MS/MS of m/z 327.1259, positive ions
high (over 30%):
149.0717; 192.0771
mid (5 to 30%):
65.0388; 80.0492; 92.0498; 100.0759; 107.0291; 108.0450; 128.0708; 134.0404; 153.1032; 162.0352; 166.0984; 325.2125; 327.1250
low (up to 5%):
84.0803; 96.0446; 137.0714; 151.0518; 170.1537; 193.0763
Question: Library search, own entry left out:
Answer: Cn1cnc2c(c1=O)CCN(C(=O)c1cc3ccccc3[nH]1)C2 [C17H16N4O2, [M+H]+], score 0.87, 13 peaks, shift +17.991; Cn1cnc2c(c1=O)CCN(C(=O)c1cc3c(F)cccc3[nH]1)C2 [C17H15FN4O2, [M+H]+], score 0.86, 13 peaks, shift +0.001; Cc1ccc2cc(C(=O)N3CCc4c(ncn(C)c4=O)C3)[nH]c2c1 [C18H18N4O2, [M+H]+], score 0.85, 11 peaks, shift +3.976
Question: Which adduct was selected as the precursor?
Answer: [M+H]+
Question: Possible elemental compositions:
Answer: C11H20ClF5N2O (+0.6 ppm), C17H15FN4O2 (+2.2 ppm), C9H22N6O3S2 (-2.6 ppm), C12H21F2N2O4P (-6.4 ppm); 55 CHNOPSFCl formulas within 10 ppm
Question: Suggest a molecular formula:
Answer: C17H15FN4O2
Question: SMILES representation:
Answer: Cn1cnc2c(c1=O)CCN(C(=O)c1cc3cc(F)ccc3[nH]1)C2
Question: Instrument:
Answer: Bruker timsTOF Pro 2
Question: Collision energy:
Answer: 20/40/60 eV combined
Question: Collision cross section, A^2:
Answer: 182.1
